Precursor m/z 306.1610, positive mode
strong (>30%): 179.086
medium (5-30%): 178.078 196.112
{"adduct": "[M+H]+", "neutral_mass": "305.1528", "candidate_formulas": "C13H24ClF4N (+1.3 ppm), C17H24NO2P (-2.4 ppm), C19H19N3O (+3.0 ppm), C11H20F5N3O (+3.5 ppm), C14H25FNO3P (-6.2 ppm); 21 CHNOPSFCl formulas within 10 ppm", "formula": "C19H19N3O", "fragments": "196.112 C14H14N+; 179.086 C14H11+; 178.078 C14H10+", "groups": "amide; benzene ring; imidazole", "smiles": "CC(=O)NCc1ccccc1-c1ccc(Cn2ccnc2)cc1", "instrument": "Bruker timsTOF Pro 2", "collision_energy": "40 eV", "ccs": "169.8"}
